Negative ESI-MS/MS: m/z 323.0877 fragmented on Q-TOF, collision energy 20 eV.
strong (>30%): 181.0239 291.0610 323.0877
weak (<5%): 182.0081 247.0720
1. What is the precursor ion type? [M-H]-
2. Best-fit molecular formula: C15H17FN2O3S
3. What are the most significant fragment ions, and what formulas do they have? 291.0610 C14H12FN2O2S-; 247.0720 C13H12FN2S-; 181.0239 C8H6FN2S-
4. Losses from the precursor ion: CH4O (methanol) to 291.0610
5. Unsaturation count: 8
6. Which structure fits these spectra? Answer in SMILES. COC(=O)CC(C)CC(=O)Nc1nc2c(C)c(F)ccc2s1
7. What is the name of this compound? methyl 4-[(5-fluoro-4-methyl-1,3-benzothiazol-2-yl)carbamoyl]-3-methylbutanoate
